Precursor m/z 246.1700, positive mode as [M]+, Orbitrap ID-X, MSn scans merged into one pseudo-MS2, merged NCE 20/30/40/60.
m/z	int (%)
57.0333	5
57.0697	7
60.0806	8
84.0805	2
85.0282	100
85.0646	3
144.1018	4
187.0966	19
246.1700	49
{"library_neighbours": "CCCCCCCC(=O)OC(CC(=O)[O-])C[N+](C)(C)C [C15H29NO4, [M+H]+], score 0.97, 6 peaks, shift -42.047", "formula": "C12H24NO4+", "fragments": "187.0966 C9H15O4+, 85.0282 C4H5O2+, 60.0806 C3H10N+, 57.0697 C4H9+, 57.0333 C3H5O+", "neutral_losses": "C3H9N (trimethylamine) to 187.0966", "diagnostic_ions": "85.0282 = acylcarnitine marker; 60.0806 = protonated trimethylamine; 57.0697 = butyl cation", "class": "Organonitrogen compounds / Quaternary ammonium salts", "np_class": "Fatty acids / Fatty esters / Fatty acyl carnitines", "name": "isovaleryl-l-carnitine", "smiles": "CC(C)CC(=O)OC(CC(=O)O)C[N+](C)(C)C", "reported_from": "Panax ginseng"}
